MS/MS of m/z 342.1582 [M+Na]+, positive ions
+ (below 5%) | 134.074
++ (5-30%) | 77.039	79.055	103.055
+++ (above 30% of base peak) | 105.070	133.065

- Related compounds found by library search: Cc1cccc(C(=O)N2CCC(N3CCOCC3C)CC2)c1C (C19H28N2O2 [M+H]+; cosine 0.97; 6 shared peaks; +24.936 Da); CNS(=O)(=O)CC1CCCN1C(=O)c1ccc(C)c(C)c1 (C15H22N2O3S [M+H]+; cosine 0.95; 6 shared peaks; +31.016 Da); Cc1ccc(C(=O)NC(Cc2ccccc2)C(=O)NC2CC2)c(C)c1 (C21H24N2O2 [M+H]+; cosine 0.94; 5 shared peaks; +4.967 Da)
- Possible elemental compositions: C20H21N3O (+1.6 ppm), C8H24F2N7O2P (-2.3 ppm), C14H23F2N3O3 (-5.5 ppm), C11H24F3N3O4 (-9.1 ppm); 23 CHNOPSFCl formulas within 10 ppm
- Proposed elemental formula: C20H21N3O
- Identify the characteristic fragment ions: 77.039 = phenyl
- Degree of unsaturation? 12
- SMILES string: CCc1cccc(C)c1NC(=O)Cn1cc(-c2ccccc2)cn1
- MS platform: Bruker timsTOF Pro 2
- Collision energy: 60 eV
- CCS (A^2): 192.8
